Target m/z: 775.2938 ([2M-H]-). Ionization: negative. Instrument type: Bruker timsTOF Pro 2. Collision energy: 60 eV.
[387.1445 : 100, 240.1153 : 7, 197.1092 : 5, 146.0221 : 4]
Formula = C20H19F3N4O
Smiles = c1(CC2CCN(C(=O)c3ccncc3C(F)(F)F)CC2)nc2ccccc2[nH]1
